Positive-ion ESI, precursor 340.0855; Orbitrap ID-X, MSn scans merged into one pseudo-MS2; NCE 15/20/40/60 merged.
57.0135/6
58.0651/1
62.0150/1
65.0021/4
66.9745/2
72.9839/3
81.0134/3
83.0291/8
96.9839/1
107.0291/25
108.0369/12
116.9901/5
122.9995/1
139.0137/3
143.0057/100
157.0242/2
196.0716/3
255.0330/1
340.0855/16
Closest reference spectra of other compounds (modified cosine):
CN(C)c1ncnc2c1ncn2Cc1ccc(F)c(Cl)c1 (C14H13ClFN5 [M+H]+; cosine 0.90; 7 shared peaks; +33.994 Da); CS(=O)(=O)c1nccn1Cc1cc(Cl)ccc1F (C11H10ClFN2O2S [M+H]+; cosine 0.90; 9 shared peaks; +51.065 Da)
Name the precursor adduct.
[M+H]+
exact_mass_neutral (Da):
339.0786
Anyone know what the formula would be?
C15H15ClFN3O3
Main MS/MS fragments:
196.0716 C8H10N3O3+; 143.0057 C7H5ClF+; 108.0369 C7H5F+; 107.0291 C7H4F+; 65.0021 C4HO+
In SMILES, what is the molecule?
CCCN(Cc1c(F)cccc1Cl)C(=O)c1cc(C(=O)O)[nH]n1
